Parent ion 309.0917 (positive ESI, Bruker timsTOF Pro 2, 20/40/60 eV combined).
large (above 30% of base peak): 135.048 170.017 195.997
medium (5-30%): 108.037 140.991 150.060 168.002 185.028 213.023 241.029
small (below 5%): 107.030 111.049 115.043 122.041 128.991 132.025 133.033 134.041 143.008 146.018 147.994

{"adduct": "[M+H]+", "fragments": "241.029 C9H7ClFN4O+", "formula": "C14H14ClFN4O", "smiles": "CC1(NC(=O)c2cn(-c3cccc(Cl)c3F)nn2)CCC1", "name": "1-(3-chloro-2-fluorophenyl)-N-(1-methylcyclobutyl)-1H-1,2,3-triazole-4-carboxamide"}
